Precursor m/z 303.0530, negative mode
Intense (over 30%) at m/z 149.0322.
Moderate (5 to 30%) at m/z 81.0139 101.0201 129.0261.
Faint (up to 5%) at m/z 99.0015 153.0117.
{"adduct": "[M-H]-", "candidate_formulas": "C9H14ClN6O2P (-0.5 ppm), C11H11F3N4OS (-1.0 ppm), C11H17ClF3O2P (-1.3 ppm), C14H10F2N4S (+2.8 ppm), C8H12F4N4O2S (-4.7 ppm); 35 CHNOPSFCl formulas within 5 ppm", "formula": "C11H11F3N4OS", "smiles": "Cc1cc(C(F)(F)F)nn1CCC(=O)Nc1nccs1", "instrument": "Orbitrap ID-X", "collision_energy": "60% (normalized)"}
